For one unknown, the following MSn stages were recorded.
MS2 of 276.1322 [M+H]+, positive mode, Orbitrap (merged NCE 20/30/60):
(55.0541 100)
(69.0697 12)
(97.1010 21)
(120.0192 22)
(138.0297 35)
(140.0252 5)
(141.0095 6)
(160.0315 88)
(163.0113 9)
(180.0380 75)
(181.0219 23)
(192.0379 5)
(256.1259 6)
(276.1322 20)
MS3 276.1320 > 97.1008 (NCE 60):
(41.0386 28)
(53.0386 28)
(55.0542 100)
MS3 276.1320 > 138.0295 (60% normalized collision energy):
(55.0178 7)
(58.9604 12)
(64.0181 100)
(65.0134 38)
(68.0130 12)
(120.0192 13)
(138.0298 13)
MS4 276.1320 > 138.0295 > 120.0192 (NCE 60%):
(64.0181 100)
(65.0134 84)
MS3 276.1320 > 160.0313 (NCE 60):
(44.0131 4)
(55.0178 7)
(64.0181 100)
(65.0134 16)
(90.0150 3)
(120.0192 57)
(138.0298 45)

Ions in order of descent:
C12H17F3N3O+ -(C5H4F3N3O)-> C7H13+
C12H17F3N3O+ -(C7H13F)-> C5H4F2N3O+
Q: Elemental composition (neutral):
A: C12H16F3N3O
Q: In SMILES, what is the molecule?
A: CC(C)C1CC(NC(=O)c2[nH]ncc2C(F)(F)F)C1
